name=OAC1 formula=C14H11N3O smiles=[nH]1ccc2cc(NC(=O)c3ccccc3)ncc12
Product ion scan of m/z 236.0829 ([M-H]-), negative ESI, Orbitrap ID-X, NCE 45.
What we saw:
130.0410 = 7%
131.0486 = 10%
158.0359 = 100%
236.0829 = 6%
